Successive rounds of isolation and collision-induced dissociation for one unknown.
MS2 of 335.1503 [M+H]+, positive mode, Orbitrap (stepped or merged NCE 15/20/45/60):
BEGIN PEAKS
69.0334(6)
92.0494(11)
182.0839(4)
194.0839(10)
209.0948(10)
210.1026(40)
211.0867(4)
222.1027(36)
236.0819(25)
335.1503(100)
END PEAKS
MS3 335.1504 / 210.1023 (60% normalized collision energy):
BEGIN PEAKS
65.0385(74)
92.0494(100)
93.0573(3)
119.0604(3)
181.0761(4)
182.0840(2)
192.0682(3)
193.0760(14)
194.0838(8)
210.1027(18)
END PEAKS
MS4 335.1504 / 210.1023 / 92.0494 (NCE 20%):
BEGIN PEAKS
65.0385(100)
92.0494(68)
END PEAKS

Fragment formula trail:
C19H19N4O2+, minus C6H7NO2 gives C13H12N3+, minus C7H6N2 gives C6H6N+
1. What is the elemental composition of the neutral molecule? C19H18N4O2
2. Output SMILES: c12ccccc1ncn2-c1ccc(NC(=O)CNC(=O)C2CC2)cc1
